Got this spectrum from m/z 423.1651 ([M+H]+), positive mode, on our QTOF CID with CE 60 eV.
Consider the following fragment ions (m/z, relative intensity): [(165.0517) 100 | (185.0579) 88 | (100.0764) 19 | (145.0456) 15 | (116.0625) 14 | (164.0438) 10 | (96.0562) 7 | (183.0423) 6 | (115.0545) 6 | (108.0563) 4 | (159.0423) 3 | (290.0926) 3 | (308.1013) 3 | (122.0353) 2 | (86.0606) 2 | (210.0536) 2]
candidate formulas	C20H21F3N4O3 (+3.0 ppm), C17H26Cl2F2N6 (+3.4 ppm), C14H30Cl2F2N6S (-4.6 ppm), C16H30Cl2F2N2O4 (+6.5 ppm), C14H24ClF5N6O (-10.0 ppm); 192 CHNOPSFCl formulas within 10 ppm
formula	C20H21F3N4O3
diagnostic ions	100.0764 = methylene-morpholinium
smiles	O=C(Cn1ccc(NC(=O)C2(c3cccc(C(F)(F)F)c3)CC2)n1)N1CCOCC1
name	N-{1-[2-(morpholin-4-yl)-2-oxoethyl]-1H-pyrazol-3-yl}-1-[3-(trifluoromethyl)phenyl]cyclopropane-1-carboxamide
